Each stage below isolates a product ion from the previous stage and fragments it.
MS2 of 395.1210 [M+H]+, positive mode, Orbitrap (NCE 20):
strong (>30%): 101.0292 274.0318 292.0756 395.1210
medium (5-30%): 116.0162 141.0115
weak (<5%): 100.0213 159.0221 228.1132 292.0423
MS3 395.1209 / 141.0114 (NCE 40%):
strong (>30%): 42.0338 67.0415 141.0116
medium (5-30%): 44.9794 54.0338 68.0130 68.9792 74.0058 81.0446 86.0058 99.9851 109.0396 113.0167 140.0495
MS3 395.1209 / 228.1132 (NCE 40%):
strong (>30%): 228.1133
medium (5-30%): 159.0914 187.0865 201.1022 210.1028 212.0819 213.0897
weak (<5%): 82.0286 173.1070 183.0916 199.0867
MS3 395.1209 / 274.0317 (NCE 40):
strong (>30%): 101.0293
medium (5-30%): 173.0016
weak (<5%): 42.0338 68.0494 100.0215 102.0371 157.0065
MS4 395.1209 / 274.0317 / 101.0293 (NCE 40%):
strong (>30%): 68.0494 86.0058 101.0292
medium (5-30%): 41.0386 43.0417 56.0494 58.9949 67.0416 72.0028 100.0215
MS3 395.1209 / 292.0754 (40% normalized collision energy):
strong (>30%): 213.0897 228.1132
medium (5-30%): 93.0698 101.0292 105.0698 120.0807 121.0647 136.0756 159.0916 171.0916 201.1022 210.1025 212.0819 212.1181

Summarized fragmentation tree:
C17H23N4O3S2+, minus C4H9NO2S2 gives C13H14N3O+
C17H23N4O3S2+, minus C8H11N gives C9H12N3O3S2+, minus C5H5N2O3S gives C4H7NS+
C17H23N4O3S2+, minus C4H9NS gives C13H14N3O3S+
Formula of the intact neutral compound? C17H22N4O3S2
Any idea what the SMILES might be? Cc1cc(C)cc(NC(=O)c2cn(C)nc2S(=O)(=O)N2CCSCC2)c1
Chemical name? N-(3,5-DIMETHYLPHENYL)-1-METHYL-3-(THIOMORPHOLINE-4-SULFONYL)-1H-PYRAZOLE-4-CARBOXAMIDE
